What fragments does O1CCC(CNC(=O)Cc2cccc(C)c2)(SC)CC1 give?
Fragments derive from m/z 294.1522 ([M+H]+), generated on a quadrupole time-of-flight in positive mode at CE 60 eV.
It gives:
strong (>30%): 105.0700 [C8H9+]
medium (5-30%): 77.0389 [C6H5+] 79.0542 [C6H7+] 97.0654 [C6H9O+] 103.0534 [C8H7+]
weak (<5%): 67.0545 [C5H7+] 75.0271 [C3H7S+] 81.0577 114.0909 [C6H12NO+]
Ion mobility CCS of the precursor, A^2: 169.2
